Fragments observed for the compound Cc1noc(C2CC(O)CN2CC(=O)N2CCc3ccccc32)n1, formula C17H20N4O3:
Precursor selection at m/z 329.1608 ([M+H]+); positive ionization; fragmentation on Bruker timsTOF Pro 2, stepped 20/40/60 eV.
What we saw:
m/z;Abundance
69.0449;2
80.0495;55
98.0602;4
100.0759;6
117.0574;4
118.0650;3
120.0810;2
126.0549;3
132.0813;22
141.0662;3
182.0930;9
227.1184;16
245.1293;100
329.1603;3
